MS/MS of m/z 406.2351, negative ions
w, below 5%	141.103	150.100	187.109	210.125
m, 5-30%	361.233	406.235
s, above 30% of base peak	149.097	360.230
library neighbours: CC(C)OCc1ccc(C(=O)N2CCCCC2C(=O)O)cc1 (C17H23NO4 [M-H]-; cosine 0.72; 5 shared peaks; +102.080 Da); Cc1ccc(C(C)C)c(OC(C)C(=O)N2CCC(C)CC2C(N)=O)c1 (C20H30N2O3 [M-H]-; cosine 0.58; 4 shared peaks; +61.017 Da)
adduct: [M+HCOO]-
candidate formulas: C20H31N3O3 (+1.0 ppm), C10H29F2N9O3 (+2.1 ppm), C14H32N7O2P (+3.8 ppm), C18H30F3N3O (+7.8 ppm), C17H32F5NO (-9.7 ppm); 20 CHNOPSFCl formulas within 10 ppm
formula: C20H31N3O3
precursor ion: C21H32N3O5-
fragments: 360.230 C20H30N3O3-; 210.125 C10H16N3O2-; 149.097 C10H13O-
neutral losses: CH2O2 (formic acid from the adduct) to 360.230
groups: amide; urea; benzene ring; piperidine
smiles: CC(=O)NC1CCCN(C(=O)NCCOc2cccc(C(C)(C)C)c2)C1
name: N-[2-(3-tert-butylphenoxy)ethyl]-3-acetamidopiperidine-1-carboxamide
instrument: Bruker timsTOF Pro 2
collision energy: 20 eV
ccs: 205.7
